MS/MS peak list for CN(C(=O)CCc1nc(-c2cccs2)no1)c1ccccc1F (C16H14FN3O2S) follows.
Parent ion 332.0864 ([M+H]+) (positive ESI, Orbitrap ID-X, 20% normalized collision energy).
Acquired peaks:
|Peak m/z|relative abundance|Ion|
|-----|-----|-----|
|126.0713|2|C7H9FN+|
|179.0275|12|C8H7N2OS+|
|180.0821|3|C10H11FNO+|
|207.0226|6|C9H7N2O2S+|
|208.0770|100||
